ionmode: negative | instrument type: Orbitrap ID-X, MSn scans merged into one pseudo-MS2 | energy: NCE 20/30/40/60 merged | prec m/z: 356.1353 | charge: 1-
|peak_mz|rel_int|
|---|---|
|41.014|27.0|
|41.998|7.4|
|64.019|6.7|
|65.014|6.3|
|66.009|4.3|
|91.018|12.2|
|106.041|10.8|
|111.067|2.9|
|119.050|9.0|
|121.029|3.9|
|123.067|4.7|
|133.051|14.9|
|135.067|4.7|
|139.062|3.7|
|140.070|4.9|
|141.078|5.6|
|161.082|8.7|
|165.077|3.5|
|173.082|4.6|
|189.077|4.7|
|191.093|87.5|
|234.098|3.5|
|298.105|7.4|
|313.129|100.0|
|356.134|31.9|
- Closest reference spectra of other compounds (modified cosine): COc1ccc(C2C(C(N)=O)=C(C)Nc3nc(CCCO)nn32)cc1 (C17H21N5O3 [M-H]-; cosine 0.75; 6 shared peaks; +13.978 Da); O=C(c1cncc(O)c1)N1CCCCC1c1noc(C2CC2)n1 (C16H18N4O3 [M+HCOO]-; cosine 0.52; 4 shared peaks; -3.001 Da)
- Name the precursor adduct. [M-H]-
- Neutral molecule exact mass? 357.1437
- What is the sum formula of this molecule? C17H19N5O4
- List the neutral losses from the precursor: CHNO (isocyanic acid) to 313.129
- Substructure-indicative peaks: 41.998 = cyanate
- Compound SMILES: CC1=C(C(N)=O)C(c2ccc3c(c2)OCO3)n2nc(CCCO)nc2N1
